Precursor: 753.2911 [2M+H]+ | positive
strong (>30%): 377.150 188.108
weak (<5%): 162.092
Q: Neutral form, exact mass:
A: 376.1423
Q: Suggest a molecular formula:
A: C22H20N2O4
Q: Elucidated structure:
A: CC(NC(=O)c1cc(=O)c2ccccc2o1)c1ccc(N2CCCC2=O)cc1
Q: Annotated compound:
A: 4-oxo-N-{1-[4-(2-oxopyrrolidin-1-yl)phenyl]ethyl}-4H-chromene-2-carboxamide
Q: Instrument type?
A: Bruker timsTOF Pro 2
Q: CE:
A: 20/40/60 eV combined
Q: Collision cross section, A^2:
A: 256.8
